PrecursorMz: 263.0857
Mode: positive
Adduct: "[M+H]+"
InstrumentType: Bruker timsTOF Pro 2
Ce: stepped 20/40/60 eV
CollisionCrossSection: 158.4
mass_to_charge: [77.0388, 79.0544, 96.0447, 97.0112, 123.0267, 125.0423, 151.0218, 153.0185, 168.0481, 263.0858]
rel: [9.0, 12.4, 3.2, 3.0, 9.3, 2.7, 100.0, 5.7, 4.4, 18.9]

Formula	C13H14N2O2S
Groups	thiophene
Smiles	c1c(-c2nc(C3CCOC3)no2)sc2c1CCC2
